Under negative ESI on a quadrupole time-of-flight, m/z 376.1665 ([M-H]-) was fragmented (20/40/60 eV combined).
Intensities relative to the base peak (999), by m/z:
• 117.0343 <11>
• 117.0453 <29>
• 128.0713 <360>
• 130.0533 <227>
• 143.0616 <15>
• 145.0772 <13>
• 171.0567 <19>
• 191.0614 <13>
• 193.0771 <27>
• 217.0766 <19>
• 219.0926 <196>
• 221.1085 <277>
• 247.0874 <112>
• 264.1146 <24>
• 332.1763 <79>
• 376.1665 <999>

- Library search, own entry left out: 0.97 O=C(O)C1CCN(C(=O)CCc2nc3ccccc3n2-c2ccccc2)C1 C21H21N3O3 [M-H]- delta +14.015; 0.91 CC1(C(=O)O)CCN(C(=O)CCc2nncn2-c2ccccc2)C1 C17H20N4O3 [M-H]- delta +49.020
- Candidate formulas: C20H25F2N3S (+0.1 ppm), C22H23N3O3 (-0.4 ppm), C17H24ClN7O (+1.8 ppm), C15H29ClN5O2P (-2.6 ppm); 70 CHNOPSFCl formulas within 10 ppm
- What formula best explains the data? C22H23N3O3
- Which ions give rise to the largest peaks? 221.1085 C15H13N2-, 130.0533 C8H6N2-, 128.0713 C6H10NO2-
- What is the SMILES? CC1(C(=O)O)CCN(C(=O)CCc2nc3ccccc3n2-c2ccccc2)C1
